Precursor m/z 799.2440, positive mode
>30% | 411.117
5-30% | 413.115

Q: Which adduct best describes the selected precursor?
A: [2M+Na]+
Q: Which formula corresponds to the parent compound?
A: C17H22F2N2O4S
Q: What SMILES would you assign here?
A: CN(C)C(=O)C1CC2OCCC2N1S(=O)(=O)Cc1ccc(C(F)F)cc1
Q: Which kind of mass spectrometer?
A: Bruker timsTOF Pro 2
Q: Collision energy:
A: stepped 20/40/60 eV
Q: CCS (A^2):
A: 268.6
